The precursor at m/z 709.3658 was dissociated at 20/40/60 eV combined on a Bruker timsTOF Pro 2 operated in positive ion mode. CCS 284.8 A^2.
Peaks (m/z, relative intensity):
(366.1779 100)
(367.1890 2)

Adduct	[2M+Na]+
Neutral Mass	343.1896
Formula	C19H25N3O3
Precursor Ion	C38H50N6NaO6+
